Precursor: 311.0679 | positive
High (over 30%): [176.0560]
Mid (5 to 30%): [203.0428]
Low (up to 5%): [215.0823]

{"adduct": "[M+H]+", "formula": "C11H13F3N2O3S", "fragments": "203.0428 C8H6F3N2O+", "smiles": "c1(NS(C)(=O)=O)ccc(C(F)(F)F)cc1NC(=O)CC", "instrument": "Bruker timsTOF Pro 2", "collision_energy": "40 eV", "ccs": "164.0"}
